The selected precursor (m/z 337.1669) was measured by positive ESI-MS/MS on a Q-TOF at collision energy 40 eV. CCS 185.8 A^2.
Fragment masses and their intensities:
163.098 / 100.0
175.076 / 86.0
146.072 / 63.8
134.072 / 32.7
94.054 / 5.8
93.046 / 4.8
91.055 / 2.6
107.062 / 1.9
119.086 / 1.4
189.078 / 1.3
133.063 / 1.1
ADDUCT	[M+H]+
FORMULA	C19H20N4O2
SMILES	c1c(O)c(C(=O)NCCc2nnc3ccccn23)cc2c1CCCC2
